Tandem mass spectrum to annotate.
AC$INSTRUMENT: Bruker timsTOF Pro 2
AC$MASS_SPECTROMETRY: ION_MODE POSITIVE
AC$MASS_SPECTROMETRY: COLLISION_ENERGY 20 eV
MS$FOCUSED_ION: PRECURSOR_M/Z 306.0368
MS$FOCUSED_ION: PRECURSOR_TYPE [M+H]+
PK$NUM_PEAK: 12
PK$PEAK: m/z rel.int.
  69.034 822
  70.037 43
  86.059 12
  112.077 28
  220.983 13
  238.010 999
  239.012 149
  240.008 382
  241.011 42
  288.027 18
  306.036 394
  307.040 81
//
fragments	238.010 C8H10ClFNO2S+, 69.034 C4H5O+
formula	C12H13ClFNO3S
groups	amide, sulfone, benzene ring, aryl fluoride, aryl chloride
smiles	C(=O)(NCCS(=O)(=O)c1ccc(Cl)c(F)c1)C1CC1
